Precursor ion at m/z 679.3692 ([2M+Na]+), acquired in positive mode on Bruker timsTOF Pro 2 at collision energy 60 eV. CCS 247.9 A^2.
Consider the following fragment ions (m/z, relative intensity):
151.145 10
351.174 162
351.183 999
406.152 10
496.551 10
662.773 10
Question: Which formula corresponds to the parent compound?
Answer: C18H24N4O2
Question: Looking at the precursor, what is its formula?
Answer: C36H48N8NaO4+
Question: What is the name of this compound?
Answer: 2-(2-methoxyphenyl)-2-methyl-N-(1-methyl-4,5,6,7-tetrahydro-1H-1,2,3-benzotriazol-6-yl)propanamide
Question: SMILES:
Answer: COc1ccccc1C(C)(C)C(=O)NC1CCc2nnn(C)c2C1
